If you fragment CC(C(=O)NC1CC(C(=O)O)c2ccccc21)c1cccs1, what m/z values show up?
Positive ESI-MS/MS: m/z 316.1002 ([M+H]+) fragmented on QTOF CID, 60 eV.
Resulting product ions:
* picco 77.039: 8.8 C6H5+
* picco 79.055: 9.1 C6H7+
* picco 85.011: 4.4 C4H5S+
* picco 91.055: 13.4 C7H7+
* picco 103.055: 6.5 C8H7+
* picco 105.070: 18.4 C8H9+
* picco 111.027: 21.8 C6H7S+
* picco 115.055: 100.0 C9H7+
* picco 117.058: 2.3 C8H7N+
* picco 117.071: 6.4 C9H9+
* picco 133.065: 20.3 C9H9O+
